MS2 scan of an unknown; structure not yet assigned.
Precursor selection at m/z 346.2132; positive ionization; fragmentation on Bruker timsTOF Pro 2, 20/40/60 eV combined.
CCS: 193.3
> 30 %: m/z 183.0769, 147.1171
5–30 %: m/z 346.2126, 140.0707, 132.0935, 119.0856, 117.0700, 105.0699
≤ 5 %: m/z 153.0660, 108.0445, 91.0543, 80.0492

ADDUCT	[M+H]+
FORMULA	C19H27N3O3
SMILES	COCCn1cc(CNCc2ccc(C(C)(C)C)cc2)c(=O)[nH]c1=O
